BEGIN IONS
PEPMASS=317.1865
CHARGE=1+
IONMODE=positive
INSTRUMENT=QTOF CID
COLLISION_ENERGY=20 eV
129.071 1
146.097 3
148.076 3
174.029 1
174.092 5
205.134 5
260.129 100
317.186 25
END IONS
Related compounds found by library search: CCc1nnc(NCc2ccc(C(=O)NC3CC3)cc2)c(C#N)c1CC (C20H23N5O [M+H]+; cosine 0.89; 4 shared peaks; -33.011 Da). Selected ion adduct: [M+H]+. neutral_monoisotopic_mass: 316.1787. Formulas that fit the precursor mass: C18H24N2O3 (+1.7 ppm), C16H29O4P (-3.6 ppm), C12H25N6O2P (+4.9 ppm); 24 CHNOPSFCl formulas within 10 ppm. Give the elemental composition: C18H24N2O3. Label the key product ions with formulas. 260.129 C15H18NO3+; 205.134 C12H17N2O+; 174.092 C11H12NO+. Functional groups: amide, benzene ring. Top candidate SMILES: CN(Cc1ccc(C(=O)NC2CC2)cc1)C(=O)C1CCOCC1.
